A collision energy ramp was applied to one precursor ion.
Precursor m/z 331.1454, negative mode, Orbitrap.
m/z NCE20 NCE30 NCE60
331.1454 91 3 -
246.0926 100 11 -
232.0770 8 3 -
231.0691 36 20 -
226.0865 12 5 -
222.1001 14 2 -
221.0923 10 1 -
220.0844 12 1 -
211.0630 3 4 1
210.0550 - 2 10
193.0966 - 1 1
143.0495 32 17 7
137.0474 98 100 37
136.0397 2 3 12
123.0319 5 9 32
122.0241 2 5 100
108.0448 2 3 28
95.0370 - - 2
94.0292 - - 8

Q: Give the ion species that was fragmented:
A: [M-H]-
Q: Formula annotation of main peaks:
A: 226.0865 C14H12NO2-; 222.1001 C11H14N2O3-; 221.0923 C11H13N2O3-; 220.0844 C11H12N2O3-; 210.0550 C13H8NO2-; 137.0474 C7H7NO2-; 136.0397 C7H6NO2-; 123.0319 C6H5NO2-
Q: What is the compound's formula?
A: C18H21FN2O3
Q: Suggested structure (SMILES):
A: Cc1cc(=O)c(OCc2ccccc2F)cn1CC(=O)NC(C)C
